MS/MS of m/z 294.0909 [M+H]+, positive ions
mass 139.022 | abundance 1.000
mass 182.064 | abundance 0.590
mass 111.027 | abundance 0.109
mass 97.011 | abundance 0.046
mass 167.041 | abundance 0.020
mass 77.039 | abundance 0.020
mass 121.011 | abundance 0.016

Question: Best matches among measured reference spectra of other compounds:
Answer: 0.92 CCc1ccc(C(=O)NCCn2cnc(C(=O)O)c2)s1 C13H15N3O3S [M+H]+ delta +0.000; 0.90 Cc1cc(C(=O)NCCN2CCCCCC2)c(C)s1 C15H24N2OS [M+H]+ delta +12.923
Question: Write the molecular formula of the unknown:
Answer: C13H15N3O3S
Question: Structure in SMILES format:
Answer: CCc1ccsc1C(=O)NCCn1cnc(C(=O)O)c1
Question: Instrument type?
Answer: Bruker timsTOF Pro 2
Question: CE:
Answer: 40 eV
Question: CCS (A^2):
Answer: 166.9
